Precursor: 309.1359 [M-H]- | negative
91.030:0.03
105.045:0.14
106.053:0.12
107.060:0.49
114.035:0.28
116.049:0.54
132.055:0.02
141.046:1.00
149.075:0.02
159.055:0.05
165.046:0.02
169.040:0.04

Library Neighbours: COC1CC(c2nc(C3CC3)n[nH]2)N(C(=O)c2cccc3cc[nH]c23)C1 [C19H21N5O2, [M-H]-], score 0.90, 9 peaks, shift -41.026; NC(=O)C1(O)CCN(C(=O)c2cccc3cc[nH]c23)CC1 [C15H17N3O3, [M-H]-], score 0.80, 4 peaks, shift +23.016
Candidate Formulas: C17H18N4O2 (+0.6 ppm), C12H18F4N4O (+4.8 ppm), C15H17F3N4 (+8.5 ppm); 32 CHNOPSFCl formulas within 10 ppm
Formula: C17H18N4O2
Fragments: 141.046 C9H5N2-, 116.049 C8H6N-, 107.060 C6H7N2-
Smiles: c1cc(C(=O)N2CC(OC)CC2c2ncc[nH]2)c2[nH]ccc2c1
Instrument: Bruker timsTOF Pro 2
Collision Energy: 60 eV
Ccs: 180.9
